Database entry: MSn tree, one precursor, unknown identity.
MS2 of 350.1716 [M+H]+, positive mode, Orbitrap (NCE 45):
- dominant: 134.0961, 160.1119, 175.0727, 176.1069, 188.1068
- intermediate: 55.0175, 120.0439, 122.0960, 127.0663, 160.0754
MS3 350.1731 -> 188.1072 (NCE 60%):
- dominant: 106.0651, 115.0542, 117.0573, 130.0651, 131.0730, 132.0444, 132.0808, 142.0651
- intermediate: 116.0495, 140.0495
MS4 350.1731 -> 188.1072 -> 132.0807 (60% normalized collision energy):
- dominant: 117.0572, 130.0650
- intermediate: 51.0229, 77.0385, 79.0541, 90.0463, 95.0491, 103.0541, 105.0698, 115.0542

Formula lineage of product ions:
C18H20N7O+ -(C6H6N6)-> C12H14NO+ -(C3H4O)-> C9H10N+
Deduce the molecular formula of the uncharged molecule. C18H19N7O
Any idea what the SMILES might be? CCN(C(=O)C1CN(c2cc(-n3cncn3)ncn2)C1)c1ccccc1
